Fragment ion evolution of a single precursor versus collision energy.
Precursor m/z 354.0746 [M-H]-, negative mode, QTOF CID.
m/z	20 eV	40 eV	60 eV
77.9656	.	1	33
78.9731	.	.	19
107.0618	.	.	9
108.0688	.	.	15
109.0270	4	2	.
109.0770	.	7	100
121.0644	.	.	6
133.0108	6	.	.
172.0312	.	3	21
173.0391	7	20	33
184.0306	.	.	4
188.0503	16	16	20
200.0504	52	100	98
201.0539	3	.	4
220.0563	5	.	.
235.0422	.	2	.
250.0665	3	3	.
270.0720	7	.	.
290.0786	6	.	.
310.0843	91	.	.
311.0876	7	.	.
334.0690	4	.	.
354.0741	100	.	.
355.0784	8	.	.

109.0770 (C6H9N2-) becomes the base peak at high energy, while 354.0741 (C12H15F3N3O4S-) holds that role at low energy.
{"formula": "C12H16F3N3O4S", "smiles": "Cc1nn(C)c(C)c1S(=O)(=O)N1CC(C(=O)O)C(C(F)(F)F)C1", "name": "(3S,4S)-4-(trifluoromethyl)-1-[(1,3,5-trimethyl-1H-pyrazol-4-yl)sulfonyl]pyrrolidine-3-carboxylic acid"}
